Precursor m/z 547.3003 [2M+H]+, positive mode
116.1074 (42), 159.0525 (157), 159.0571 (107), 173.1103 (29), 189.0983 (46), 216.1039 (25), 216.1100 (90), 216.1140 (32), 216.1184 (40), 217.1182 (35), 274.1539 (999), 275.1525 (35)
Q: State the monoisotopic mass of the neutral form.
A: 273.1477
Q: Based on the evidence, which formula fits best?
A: C15H19N3O2
Q: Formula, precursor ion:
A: C30H39N6O4+
Q: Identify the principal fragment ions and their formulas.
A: 274.1539 C15H20N3O2+, 159.0571 C9H7N2O+, 116.1074 C6H14NO+
Q: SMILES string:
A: C1COC(C)CN(C(=O)c2n[nH]c3c(C)cccc23)C1
Q: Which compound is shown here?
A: 7-methyl-3-(2-methyl-1,4-oxazepane-4-carbonyl)-1H-indazole
Q: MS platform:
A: Bruker timsTOF Pro 2
Q: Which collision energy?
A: 40 eV
Q: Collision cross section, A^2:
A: 223.3
